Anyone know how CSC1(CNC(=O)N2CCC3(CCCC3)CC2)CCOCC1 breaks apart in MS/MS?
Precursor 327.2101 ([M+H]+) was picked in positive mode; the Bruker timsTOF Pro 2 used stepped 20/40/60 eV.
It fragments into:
81.0708=285; 97.0658=252; 140.1444=222; 145.0691=222; 166.1236=922; 183.1500=234; 279.2076=1000; 327.2110=753
Collision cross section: 183.6
